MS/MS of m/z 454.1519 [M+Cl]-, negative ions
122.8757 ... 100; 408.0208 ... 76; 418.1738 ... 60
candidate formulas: C22H24F3N3O2 (+1.0 ppm), C17H22FN9O3 (-1.1 ppm), C14H28F3N5O4S (+2.6 ppm), C11H27ClFN9O5 (+4.1 ppm), C15H21F4N9O (+4.7 ppm); 63 CHNOPSFCl formulas within 5 ppm
formula: C22H24F3N3O2
fragments: 418.1738 C22H23F3N3O2-
groups: amide; urea; benzene ring; piperidine; trifluoromethyl
smiles: CNC(=O)N1CCCC(c2cccc(C(=O)NCc3ccc(C(F)(F)F)cc3)c2)C1
name: N-METHYL-3-[3-({[4-(TRIFLUOROMETHYL)PHENYL]METHYL}CARBAMOYL)PHENYL]PIPERIDINE-1-CARBOXAMIDE
instrument: Orbitrap ID-X
collision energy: 30% (normalized)
